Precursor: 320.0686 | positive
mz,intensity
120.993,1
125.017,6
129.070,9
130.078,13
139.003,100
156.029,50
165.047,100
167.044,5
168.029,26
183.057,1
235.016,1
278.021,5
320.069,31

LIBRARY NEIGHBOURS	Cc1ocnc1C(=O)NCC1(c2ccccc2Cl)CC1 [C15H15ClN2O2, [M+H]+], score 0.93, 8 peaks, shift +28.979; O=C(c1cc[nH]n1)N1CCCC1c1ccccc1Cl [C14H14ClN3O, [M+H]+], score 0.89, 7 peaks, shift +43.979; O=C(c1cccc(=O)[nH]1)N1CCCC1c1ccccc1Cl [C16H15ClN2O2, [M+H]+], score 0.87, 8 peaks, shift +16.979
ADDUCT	[M+H]+
FORMULA	C16H14ClNO4
PRECURSOR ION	C16H15ClNO4+
DIAGNOSTIC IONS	125.017 = chlorobenzyl
SMILES	O=C(O)c1coc(C(=O)NCC2(c3ccccc3Cl)CC2)c1
NAME	5-({[1-(2-chlorophenyl)cyclopropyl]methyl}carbamoyl)furan-3-carboxylic acid
INSTRUMENT	Bruker timsTOF Pro 2
COLLISION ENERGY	20 eV
CCS	172.7
